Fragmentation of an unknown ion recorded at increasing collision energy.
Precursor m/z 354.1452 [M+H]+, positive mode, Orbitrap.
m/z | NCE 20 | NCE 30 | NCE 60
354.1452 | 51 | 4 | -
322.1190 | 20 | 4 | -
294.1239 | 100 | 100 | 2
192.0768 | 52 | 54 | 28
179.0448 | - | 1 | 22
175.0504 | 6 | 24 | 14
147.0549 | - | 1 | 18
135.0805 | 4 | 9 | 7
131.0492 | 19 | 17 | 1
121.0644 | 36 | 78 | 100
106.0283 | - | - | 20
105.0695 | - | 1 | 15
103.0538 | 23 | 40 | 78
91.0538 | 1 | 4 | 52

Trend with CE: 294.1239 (C17H16N3O2+) dominant early, 121.0644 (C8H9O+) dominant late.
Q: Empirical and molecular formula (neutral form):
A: C19H19N3O4
Q: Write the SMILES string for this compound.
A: COC(=O)C(Cc1ccccc1)NC(=O)c1cc(C)nc2onc(C)c12
